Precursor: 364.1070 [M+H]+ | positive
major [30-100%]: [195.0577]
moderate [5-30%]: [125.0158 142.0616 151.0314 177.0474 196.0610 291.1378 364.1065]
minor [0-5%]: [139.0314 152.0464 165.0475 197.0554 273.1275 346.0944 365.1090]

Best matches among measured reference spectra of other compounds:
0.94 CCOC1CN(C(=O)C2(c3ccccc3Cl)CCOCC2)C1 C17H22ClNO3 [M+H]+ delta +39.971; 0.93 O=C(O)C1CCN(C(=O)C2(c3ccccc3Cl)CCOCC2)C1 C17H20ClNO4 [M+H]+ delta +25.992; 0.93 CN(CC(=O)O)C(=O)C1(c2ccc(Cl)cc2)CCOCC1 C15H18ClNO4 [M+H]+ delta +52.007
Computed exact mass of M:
363.0986
Formula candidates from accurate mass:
C10H15ClF5N7 (-0.1 ppm), C17H18ClN3O4 (+3.1 ppm), C14H22Cl2F3NO2 (+4.8 ppm), C14H19ClF5NO2 (-7.5 ppm); 109 CHNOPSFCl formulas within 10 ppm
Provide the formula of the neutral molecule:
C17H18ClN3O4
2D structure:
C1CC(C(=O)Nc2ccn(CC(=O)O)n2)(c2ccccc2Cl)CCO1
Instrument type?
Bruker timsTOF Pro 2
Energy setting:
20 eV
Collision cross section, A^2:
184.7
